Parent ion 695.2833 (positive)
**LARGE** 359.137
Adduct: [2M+Na]+
Based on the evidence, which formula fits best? C20H20N2O3
Annotate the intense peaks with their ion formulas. 359.137 C20H20N2NaO3+
Instrument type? Bruker timsTOF Pro 2
Collision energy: 60 eV
Collision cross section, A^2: 258.2
